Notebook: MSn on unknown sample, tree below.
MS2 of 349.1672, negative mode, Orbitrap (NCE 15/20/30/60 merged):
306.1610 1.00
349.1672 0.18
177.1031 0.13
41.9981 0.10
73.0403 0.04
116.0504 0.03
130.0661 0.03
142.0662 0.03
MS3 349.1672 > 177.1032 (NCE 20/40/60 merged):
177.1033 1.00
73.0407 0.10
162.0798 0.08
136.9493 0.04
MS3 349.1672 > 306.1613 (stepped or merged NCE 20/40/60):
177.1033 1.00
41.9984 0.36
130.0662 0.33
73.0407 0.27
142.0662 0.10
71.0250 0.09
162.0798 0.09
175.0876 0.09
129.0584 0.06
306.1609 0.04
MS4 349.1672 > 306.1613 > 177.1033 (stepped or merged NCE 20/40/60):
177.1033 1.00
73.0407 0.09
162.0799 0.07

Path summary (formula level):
C20H21N4O2- -(C10H8N2O)-> C10H13N2O-
C20H21N4O2- -(CHNO)-> C19H20N3O- -(C9H7N)-> C10H13N2O-
What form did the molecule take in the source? [M-H]-
Composition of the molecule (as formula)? C20H22N4O2
Assigned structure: CC(NC(=O)C(Cc1c[nH]c2ccccc12)NC(N)=O)c1ccccc1
